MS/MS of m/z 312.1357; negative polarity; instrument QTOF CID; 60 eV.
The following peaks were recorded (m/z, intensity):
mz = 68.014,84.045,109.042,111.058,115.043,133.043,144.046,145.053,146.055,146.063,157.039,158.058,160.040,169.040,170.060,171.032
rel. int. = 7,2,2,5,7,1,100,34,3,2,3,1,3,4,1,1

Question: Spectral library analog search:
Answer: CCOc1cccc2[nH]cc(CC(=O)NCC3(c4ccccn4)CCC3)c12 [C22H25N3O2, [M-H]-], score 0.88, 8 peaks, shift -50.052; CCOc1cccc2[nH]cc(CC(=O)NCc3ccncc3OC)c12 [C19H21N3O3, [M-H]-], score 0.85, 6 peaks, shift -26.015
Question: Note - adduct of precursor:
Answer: [M-H]-
Question: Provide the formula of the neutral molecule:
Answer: C17H19N3O3
Question: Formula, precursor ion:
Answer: C17H18N3O3-
Question: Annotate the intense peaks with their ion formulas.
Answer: 169.040 C10H5N2O-, 144.046 C9H6NO-, 115.043 C8H5N-, 111.058 C5H7N2O-, 68.014 C3H2NO-
Question: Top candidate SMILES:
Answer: O(CC)c1cccc2[nH]cc(CC(=O)NCCc3ccon3)c12
